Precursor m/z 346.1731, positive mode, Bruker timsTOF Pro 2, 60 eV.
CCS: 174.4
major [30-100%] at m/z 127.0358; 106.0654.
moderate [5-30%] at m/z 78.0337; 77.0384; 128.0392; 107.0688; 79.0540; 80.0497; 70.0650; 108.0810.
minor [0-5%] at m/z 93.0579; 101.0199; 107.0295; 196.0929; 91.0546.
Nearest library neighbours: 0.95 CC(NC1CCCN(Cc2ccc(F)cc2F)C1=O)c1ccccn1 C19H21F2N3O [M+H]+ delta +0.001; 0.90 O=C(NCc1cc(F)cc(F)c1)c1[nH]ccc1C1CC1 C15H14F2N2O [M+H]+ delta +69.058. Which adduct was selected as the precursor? [M+H]+. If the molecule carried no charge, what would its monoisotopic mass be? 345.1653. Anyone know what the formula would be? C19H21F2N3O. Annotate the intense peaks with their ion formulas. 127.0358 C7H5F2+; 108.0810 C7H10N+; 106.0654 C7H8N+; 80.0497 C5H6N+; 79.0540 C6H7+; 78.0337 C5H4N+; 77.0384 C6H5+; 70.0650 C4H8N+. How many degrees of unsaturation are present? 10. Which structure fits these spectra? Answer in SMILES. CC(NC1CCCN(Cc2ccc(F)cc2F)C1=O)c1cccnc1. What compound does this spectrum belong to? 1-[(2,4-difluorophenyl)methyl]-3-{[1-(pyridin-3-yl)ethyl]amino}piperidin-2-one.
